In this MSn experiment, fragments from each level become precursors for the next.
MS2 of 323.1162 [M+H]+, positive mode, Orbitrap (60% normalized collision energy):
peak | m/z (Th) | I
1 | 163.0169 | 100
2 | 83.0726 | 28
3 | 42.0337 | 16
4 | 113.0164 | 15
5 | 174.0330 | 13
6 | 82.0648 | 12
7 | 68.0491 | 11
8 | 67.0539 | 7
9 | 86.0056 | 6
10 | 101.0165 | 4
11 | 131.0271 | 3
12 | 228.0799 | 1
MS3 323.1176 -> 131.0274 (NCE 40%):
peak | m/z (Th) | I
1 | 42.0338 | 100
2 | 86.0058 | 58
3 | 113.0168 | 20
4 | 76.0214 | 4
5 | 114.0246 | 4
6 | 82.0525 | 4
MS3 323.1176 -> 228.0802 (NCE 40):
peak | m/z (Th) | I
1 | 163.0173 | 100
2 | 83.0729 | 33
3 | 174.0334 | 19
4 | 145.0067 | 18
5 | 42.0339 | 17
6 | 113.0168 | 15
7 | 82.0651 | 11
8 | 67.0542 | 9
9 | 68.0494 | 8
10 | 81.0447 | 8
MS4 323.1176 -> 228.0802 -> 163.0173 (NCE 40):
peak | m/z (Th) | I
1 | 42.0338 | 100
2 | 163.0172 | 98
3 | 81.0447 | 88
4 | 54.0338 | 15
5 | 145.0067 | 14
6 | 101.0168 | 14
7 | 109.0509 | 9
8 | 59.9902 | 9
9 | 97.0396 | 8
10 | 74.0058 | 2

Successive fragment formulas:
C14H19N4O3S+ -(C5H5NO)-> C9H14N3O2S+
1. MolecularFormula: C14H18N4O3S
2. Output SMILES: O=S(=O)(c1cn(C)cn1)N1CCCC(Oc2ccncc2)C1
